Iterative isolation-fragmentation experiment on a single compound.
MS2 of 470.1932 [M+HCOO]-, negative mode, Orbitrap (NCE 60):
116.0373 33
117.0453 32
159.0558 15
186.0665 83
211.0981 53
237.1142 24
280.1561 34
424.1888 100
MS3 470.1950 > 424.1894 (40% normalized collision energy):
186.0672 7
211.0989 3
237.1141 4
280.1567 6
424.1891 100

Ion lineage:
C25H24N7O3- -(CH2O2)-> C24H22N7O-
- Neutral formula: C24H23N7O
- What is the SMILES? O=C(c1ccc2nc[nH]c2c1)N1CCN(c2nc(-c3ccccn3)nc3c2CCC3)CC1
